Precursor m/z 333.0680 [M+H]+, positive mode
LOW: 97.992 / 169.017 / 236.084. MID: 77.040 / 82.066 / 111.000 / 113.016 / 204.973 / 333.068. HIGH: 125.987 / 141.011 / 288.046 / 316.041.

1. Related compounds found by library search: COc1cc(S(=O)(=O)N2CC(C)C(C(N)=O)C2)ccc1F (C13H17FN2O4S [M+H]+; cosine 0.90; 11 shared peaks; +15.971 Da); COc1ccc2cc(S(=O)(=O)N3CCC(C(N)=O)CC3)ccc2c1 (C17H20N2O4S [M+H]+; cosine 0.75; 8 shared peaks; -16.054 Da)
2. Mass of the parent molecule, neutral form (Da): 332.0598
3. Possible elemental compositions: C13H15Cl2FN4O (+0.1 ppm), C13H17ClN2O4S (+2.9 ppm), C17H6F2N6 (-4.4 ppm), C12H17F4O2PS (-4.7 ppm), C14H15F3N2S2 (-6.5 ppm); 103 CHNOPSFCl formulas within 10 ppm
4. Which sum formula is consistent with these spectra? C13H17ClN2O4S
5. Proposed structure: COc1ccc(Cl)c(S(=O)(=O)N2CC(C)C(C(N)=O)C2)c1
6. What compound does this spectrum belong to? (3S,4S)-1-(2-chloro-5-methoxybenzenesulfonyl)-4-methylpyrrolidine-3-carboxamide
7. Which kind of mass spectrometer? Bruker timsTOF Pro 2
8. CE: stepped 20/40/60 eV
9. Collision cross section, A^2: 167.4
